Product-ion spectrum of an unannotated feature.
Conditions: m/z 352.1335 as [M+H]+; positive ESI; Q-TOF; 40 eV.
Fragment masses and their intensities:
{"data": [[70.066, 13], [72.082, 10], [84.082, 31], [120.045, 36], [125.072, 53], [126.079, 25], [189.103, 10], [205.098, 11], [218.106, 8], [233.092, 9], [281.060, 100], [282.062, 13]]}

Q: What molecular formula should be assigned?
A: C16H21N3O4S
Q: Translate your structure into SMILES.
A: CC(C)c1nnc(COc2ccccc2S(=O)(=O)N2CCCC2)o1
